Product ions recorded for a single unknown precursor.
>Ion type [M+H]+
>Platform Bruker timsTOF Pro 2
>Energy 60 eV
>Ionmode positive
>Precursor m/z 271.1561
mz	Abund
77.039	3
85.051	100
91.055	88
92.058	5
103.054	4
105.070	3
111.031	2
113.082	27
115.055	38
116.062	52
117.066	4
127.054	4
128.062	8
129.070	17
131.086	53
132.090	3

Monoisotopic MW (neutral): 270.1481
What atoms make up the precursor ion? C15H19N4O+
MS2 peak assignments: 131.086 C10H11+, 129.070 C10H9+, 128.062 C10H8+, 116.062 C9H8+, 115.055 C9H7+, 113.082 C4H9N4+, 91.055 C7H7+, 85.051 C2H5N4+
MolecularFormula: C15H18N4O
Degrees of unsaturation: 9
Functional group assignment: amide; benzene ring
Suggested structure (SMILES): CCn1cnnc1NC(=O)Cc1ccc2c(c1)CCC2
